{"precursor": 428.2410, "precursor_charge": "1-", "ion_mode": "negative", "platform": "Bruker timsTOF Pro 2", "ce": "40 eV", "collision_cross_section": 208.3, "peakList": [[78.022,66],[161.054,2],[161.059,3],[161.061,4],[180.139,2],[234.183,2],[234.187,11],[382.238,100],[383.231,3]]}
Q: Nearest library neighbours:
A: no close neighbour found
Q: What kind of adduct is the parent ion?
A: [M+HCOO]-
Q: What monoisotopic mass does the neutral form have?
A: 383.2434
Q: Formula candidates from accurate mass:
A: C18H39FNO2PS (+1.3 ppm), C20H29N7O (-1.5 ppm), C17H35F2N3O2S (+2.6 ppm); 36 CHNOPSFCl formulas within 10 ppm
Q: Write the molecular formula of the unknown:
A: C20H29N7O
Q: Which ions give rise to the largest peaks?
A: 382.238 C20H28N7O-; 234.187 C15H24NO-
Q: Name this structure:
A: 1-methyl-N-[6-({[1,2,3,4]tetrazolo[1,5-b]pyridazin-6-yl}amino)spiro[3.3]heptan-2-yl]cycloheptane-1-carboxamide
Q: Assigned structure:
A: CC1(C(=O)NC2CC3(C2)CC(Nc2ccc4nnnn4n2)C3)CCCCCC1
